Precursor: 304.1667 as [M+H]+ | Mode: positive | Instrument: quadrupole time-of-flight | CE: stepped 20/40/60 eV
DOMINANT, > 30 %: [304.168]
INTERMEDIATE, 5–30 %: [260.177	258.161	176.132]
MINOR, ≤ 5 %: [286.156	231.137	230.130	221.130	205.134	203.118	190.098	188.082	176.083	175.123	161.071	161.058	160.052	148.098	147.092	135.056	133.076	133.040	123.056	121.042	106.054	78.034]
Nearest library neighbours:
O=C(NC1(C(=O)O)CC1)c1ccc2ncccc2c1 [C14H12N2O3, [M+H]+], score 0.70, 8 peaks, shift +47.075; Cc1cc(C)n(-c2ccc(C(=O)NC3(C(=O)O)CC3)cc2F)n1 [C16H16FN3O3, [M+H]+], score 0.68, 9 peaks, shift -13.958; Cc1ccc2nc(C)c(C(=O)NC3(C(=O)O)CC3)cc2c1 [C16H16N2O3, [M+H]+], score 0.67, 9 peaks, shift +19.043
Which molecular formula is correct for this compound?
C16H21N3O3
rdbe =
8
Give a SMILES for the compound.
O=C(NC1(C(=O)O)CC1)c1ccc(N2CCCCCC2)nc1
Name:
1-[6-(azepan-1-yl)pyridine-3-amido]cyclopropane-1-carboxylic acid
